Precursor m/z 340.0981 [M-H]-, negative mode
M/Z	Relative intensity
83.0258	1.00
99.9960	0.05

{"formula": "C14H17ClFN5O2", "smiles": "[nH]1cc(Cl)cc1C(=O)NCC1CC(F)CN1Cc1noc(C)n1", "instrument": "Bruker timsTOF Pro 2", "collision_energy": "60 eV", "ccs": "177.2"}
